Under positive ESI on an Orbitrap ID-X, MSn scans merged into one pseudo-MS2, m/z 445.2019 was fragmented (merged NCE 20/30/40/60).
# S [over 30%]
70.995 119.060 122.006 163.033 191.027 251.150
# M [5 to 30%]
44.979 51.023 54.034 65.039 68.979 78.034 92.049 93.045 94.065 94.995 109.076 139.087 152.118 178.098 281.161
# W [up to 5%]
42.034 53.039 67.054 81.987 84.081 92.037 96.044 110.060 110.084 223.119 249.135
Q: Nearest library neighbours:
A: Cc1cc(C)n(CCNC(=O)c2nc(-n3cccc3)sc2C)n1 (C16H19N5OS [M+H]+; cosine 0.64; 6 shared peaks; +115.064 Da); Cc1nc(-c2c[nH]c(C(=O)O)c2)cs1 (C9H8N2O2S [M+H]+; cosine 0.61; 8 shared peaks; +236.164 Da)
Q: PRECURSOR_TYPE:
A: [M+H]+
Q: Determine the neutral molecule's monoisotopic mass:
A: 444.1944
Q: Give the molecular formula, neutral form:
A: C21H28N6O3S
Q: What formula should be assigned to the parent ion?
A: C21H29N6O3S+
Q: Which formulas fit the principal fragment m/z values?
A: 281.161 C13H21N4O3+; 251.150 C12H19N4O2+; 191.027 C9H7N2OS+; 163.033 C8H7N2S+; 65.039 C5H5+
Q: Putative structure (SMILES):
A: c1(-n2cccc2)nc(C)c(C(=O)N2CCC(c3nn(CCOC)c(=O)n3CC)CC2)s1
